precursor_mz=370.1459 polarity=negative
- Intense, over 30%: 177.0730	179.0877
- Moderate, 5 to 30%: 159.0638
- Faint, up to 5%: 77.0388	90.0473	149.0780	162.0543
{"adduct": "[M-H]-", "formula": "C21H22FNO4", "smiles": "CN(Cc1ccc(C(=O)O)cc1)C(=O)C1(c2ccc(F)cc2)CCOCC1", "instrument": "Bruker timsTOF Pro 2", "collision_energy": "60 eV", "ccs": "198.8"}
